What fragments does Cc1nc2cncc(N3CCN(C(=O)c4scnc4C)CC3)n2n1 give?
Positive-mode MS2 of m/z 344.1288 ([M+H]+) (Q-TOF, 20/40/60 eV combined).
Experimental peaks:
strong (>30%): 126.001 [C5H4NOS+] 344.130 [C15H18N7OS+]
medium (5-30%): 70.995 98.006 [C4H4NS+] 195.060 [C9H11N2OS+]
weak (<5%): 108.056 123.067 124.022 135.069 152.017 [C7H6NOS+] 176.094 [C8H10N5+]
Ion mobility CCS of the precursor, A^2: 182.3
